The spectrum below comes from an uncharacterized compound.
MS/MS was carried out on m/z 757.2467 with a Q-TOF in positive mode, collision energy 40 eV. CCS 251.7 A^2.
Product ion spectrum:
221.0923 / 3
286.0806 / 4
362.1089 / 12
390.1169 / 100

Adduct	[2M+Na]+
Precursor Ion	C36H34N10NaO8+
Fragments	390.1169 C18H17N5NaO4+
Formula	C18H17N5O4
Smiles	CN(Cc1cccc([N+](=O)[O-])c1)C(=O)CCn1nnc2ccccc2c1=O
